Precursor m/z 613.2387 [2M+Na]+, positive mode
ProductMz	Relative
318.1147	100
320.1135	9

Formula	C15H21NO3S
Instrument	Bruker timsTOF Pro 2
Collision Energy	20/40/60 eV combined
Ccs	242.3
